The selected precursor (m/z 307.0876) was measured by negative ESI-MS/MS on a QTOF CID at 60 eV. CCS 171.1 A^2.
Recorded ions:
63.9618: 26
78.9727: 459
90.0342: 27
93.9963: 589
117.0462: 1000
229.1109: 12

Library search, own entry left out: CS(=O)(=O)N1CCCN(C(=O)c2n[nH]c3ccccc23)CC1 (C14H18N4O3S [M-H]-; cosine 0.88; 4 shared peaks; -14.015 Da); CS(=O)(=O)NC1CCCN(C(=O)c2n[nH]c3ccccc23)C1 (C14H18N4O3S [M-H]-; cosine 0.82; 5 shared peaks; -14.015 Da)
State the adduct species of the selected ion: [M-H]-
Determine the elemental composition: C13H16N4O3S
Formula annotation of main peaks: 117.0462 C7H5N2-; 93.9963 CH4NO2S-; 78.9727 HNO2S-
Output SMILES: CS(=O)(=O)N1CCN(C(=O)c2n[nH]c3ccccc23)CC1
